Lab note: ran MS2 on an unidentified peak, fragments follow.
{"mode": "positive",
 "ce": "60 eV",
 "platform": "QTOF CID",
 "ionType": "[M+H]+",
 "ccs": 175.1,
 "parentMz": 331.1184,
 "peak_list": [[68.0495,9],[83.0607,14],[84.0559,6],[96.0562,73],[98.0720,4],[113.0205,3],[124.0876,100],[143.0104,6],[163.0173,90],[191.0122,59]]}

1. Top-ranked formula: C14H14F4N4O
2. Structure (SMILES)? CCC(NC(=O)c1cccc(C(F)(F)F)c1F)c1nc(C)n[nH]1
3. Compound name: 2-fluoro-N-[1-(3-methyl-1H-1,2,4-triazol-5-yl)propyl]-3-(trifluoromethyl)benzamide
